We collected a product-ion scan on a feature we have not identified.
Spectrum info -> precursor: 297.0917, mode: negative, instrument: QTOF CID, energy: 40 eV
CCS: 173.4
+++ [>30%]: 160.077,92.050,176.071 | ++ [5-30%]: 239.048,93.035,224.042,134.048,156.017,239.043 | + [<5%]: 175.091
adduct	[M-H]-
neutral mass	298.0987
formula	C13H18N2O4S
groups	amide; alcohol; sulfonamide; benzene ring
name	N-cyclopropyl-4-[(2-hydroxypropyl)sulfamoyl]benzamide
smiles	CC(O)CNS(=O)(=O)c1ccc(C(=O)NC2CC2)cc1
